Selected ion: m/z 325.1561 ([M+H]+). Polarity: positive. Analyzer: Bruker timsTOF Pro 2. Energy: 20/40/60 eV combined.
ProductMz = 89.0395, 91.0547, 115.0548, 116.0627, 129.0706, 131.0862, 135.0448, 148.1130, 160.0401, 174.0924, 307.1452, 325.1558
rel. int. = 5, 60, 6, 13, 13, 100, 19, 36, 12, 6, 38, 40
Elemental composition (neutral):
C19H20N2O3
Detected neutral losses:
H2O (water) to 307.1452
Connectivity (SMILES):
O=C(NCc1cccc(C(=O)O)c1)NCC1CC1c1ccccc1
